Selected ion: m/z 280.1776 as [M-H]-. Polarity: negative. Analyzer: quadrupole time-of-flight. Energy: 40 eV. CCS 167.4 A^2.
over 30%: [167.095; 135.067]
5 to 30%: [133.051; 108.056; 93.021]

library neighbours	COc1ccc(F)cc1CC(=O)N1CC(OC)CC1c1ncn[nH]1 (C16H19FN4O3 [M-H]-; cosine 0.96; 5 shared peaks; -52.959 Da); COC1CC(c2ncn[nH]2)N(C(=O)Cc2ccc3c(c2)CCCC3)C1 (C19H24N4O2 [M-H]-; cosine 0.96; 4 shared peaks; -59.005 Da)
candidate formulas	C13H23N5O2 (-1.1 ppm), C12H27NO6 (+3.7 ppm), C10H24FN5O3 (-5.1 ppm), C11H28N3O3P (-6.9 ppm), C11H22F3N5 (+7.6 ppm); 8 CHNOPSFCl formulas within 10 ppm
formula	C13H23N5O2
fragments	167.095 C7H11N4O-, 135.067 C6H7N4-, 133.051 C6H5N4-, 108.056 C5H6N3-, 93.021 C3HN4-
smiles	N1(CCC(=O)N(C)CC)CC(OC)CC1c1ncn[nH]1
